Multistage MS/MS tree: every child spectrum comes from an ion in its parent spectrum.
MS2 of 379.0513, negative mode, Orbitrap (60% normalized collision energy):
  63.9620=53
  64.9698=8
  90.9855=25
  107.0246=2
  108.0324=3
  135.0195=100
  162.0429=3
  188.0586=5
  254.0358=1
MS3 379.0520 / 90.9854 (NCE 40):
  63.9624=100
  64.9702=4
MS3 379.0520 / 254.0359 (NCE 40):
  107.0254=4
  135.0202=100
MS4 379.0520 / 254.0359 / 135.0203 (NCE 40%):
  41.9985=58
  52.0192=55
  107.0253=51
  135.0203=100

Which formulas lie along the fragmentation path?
C17H16ClN2O4S-, minus C15H13ClN2O2 gives C2H3O2S-
Ionization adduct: [M-H]-. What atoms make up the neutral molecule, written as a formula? C17H17ClN2O4S. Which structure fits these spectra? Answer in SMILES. O=C(Nc1ccc(=O)n(Cc2ccccc2Cl)c1)C1CCS(=O)(=O)C1.
